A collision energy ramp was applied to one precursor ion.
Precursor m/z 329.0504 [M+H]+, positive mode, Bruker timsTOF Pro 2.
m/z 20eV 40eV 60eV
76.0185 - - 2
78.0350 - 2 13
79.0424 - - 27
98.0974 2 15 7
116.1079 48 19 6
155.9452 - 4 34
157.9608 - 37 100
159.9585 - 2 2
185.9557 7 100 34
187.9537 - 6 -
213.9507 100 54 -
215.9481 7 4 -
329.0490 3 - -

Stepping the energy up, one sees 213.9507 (C7H5BrNO2+) lose its lead to 157.9608 (C5H5BrN+).
formula: C13H17BrN2O3
smiles: O=C(Cn1cc(Br)ccc1=O)N1CCCC(O)CC1
name: 5-bromo-1-[2-(4-hydroxyazepan-1-yl)-2-oxoethyl]-1,2-dihydropyridin-2-one
